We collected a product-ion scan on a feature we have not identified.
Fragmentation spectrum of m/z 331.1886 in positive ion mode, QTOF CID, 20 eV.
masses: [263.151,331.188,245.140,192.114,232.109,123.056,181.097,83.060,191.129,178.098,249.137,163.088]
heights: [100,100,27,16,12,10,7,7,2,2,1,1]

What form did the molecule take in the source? [M+H]+. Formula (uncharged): C16H22N6O2. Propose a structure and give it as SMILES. CN1C(=O)CCC(NC(=O)CCn2cccn2)C1c1nccn1C.
